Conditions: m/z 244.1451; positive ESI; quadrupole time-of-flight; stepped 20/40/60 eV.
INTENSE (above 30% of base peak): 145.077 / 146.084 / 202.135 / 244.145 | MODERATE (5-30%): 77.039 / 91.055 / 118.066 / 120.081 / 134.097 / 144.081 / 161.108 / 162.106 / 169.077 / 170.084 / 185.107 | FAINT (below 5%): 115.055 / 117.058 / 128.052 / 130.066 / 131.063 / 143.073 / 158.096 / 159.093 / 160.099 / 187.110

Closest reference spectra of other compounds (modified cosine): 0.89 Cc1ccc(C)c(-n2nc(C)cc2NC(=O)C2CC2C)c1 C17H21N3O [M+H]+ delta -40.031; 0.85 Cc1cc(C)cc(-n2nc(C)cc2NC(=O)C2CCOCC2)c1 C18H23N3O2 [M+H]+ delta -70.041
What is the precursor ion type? [M+H]+
Possible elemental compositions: C14H17N3O (+2.7 ppm), C12H22NO2P (-4.1 ppm), C8H19F2N3O3 (-6.7 ppm), C9H17F4N3 (+8.1 ppm), C7H14FN9 (+9.1 ppm); 8 CHNOPSFCl formulas within 10 ppm
What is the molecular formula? C14H17N3O
What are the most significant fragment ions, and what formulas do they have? 202.135 C12H16N3+; 185.107 C12H13N2+; 170.084 C11H10N2+; 91.055 C7H7+; 77.039 C6H5+
Which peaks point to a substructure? 77.039 = phenyl
Calc. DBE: 8
Structure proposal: CC(=O)Nc1cc(C)nn1-c1ccc(C)cc1C
What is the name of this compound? N-[1-(2,4-dimethylphenyl)-3-methyl-1H-pyrazol-5-yl]acetamide
